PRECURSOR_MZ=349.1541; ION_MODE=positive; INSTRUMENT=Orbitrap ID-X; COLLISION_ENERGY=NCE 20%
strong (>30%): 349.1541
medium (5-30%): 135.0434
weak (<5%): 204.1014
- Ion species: [M+H]+
- Neutral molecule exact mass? 348.1474
- What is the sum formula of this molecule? C21H20N2O3
- Which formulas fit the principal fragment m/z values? 135.0434 C8H7O2+
- Functional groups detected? amide, methoxy, benzene ring, pyridine, pyrrolidine
- Proposed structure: COc1ccccc1C(=O)N1CCC(Oc2cccc3cccnc23)C1
